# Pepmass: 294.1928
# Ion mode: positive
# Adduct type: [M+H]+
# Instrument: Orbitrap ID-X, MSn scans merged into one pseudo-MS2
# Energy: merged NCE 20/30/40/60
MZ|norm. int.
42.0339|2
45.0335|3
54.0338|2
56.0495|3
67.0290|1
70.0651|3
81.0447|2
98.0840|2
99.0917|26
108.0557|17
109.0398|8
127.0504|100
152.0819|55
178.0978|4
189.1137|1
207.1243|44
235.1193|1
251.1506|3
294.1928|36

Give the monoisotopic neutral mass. 293.1852. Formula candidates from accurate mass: C14H23N5O2 (+1.2 ppm), C11H24FN5O3 (-2.7 ppm), C14H31NOS2 (+2.8 ppm), C9H24ClN9 (+4.1 ppm); 5 CHNOPSFCl formulas within 5 ppm. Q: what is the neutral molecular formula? C14H23N5O2. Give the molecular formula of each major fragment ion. 207.1243 C10H15N4O+; 152.0819 C7H10N3O+; 99.0917 C5H11N2+. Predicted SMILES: CC(C)NC(=O)CN1CCN(C(=O)c2cn(C)cn2)CC1.
